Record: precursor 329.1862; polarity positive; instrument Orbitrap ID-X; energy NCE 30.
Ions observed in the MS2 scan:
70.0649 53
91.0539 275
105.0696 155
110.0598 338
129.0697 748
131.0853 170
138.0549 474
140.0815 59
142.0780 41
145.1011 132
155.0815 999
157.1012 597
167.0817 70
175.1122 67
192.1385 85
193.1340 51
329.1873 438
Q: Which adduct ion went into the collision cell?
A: [M+H]+
Q: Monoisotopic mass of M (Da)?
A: 328.1787
Q: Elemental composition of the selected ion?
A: C19H25N2O3+
Q: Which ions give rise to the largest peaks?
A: 157.1012 C12H13+, 155.0815 C7H11N2O2+, 129.0697 C10H9+
Q: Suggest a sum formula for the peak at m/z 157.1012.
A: C12H13+
Q: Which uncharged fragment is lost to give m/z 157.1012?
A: C7H12N2O3
Q: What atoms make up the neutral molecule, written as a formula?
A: C19H24N2O3
Q: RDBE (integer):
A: 9
Q: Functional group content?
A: amide; benzene ring
Q: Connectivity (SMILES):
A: C(=O)(Cc1c(C)noc1C)NCC1(c2ccccc2)CCOCC1
